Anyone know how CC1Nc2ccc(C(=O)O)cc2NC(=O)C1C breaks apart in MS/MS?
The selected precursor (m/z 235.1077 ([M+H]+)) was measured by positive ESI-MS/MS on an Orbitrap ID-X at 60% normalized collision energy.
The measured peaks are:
big peaks [> 30 %]: m/z 91.0540 / 93.0571 [C6H7N+] / 118.0525 [C7H6N2+] / 119.0603 [C7H7N2+] / 137.0471 [C7H7NO2+] / 179.0816 [C9H11N2O2+]
mid-size peaks [5–30 %]: m/z 57.0334 [C3H5O+] / 92.0493 [C6H6N+] / 94.0650 [C6H8N+] / 118.0649 [C8H8N+] / 151.0501 [C7H7N2O2+] / 152.0580 [C7H8N2O2+]
